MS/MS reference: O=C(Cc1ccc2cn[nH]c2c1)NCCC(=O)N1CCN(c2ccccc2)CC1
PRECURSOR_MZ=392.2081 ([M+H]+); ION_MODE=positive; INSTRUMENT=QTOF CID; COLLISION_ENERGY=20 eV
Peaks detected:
[159.055,68](C9H7N2O+) [163.123,1000](C10H15N2+) [188.082,66](C10H10N3O+) [217.133,137](C13H17N2O+)
[230.093,654](C12H12N3O2+) [234.161,75](C13H20N3O+) [392.209,631](C22H26N5O2+)
Collision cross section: 195.9
